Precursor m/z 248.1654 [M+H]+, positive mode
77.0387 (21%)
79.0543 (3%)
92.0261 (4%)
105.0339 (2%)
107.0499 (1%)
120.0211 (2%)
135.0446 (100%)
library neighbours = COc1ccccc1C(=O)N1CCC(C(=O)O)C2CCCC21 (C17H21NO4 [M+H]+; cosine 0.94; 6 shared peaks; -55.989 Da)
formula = C15H21NO2
diagnostic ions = 135.0446 = methylenedioxybenzyl or methoxybenzoyl, 77.0387 = phenyl
smiles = COc1ccccc1C(=O)NCC1CCCCC1
instrument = Bruker timsTOF Pro 2
collision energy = 40 eV
ccs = 160.8
